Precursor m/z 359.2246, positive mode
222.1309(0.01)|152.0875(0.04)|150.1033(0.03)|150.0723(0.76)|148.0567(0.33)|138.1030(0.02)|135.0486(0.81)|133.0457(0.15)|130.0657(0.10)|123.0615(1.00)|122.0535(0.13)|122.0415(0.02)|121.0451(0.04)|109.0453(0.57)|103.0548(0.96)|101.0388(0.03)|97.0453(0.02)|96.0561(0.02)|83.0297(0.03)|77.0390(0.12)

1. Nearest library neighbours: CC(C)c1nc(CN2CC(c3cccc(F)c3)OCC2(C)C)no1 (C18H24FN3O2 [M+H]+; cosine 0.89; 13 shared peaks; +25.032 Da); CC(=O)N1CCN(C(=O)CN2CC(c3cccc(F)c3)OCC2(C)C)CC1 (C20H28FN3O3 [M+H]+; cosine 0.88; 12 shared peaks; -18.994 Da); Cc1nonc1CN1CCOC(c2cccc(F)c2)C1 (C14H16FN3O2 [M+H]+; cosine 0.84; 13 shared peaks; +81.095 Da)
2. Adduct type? [M+H]+
3. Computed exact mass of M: 358.2169
4. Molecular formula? C20H27FN4O
5. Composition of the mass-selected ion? C20H28FN4O+
6. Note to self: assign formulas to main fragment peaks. 150.0723 C9H9FN+, 148.0567 C9H7FN+, 135.0486 C8H6FN+, 133.0457 C9H6F+, 123.0615 C8H8F+, 122.0535 C8H7F+, 109.0453 C7H6F+, 77.0390 C6H5+
7. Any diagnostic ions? 109.0453 = fluorobenzyl; 77.0390 = phenyl
8. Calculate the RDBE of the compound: 9
9. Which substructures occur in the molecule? tertiary amine; benzene ring; morpholine; aryl fluoride
10. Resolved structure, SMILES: CC1(C)COC(c2cccc(F)c2)CN1Cc1nnc2n1CCCCC2
11. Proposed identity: 2-(3-fluorophenyl)-5,5-dimethyl-4-({5H,6H,7H,8H,9H-[1,2,4]triazolo[4,3-a]azepin-3-yl}methyl)morpholine
12. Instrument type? Bruker timsTOF Pro 2
13. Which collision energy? 60 eV
14. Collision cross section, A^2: 190.7
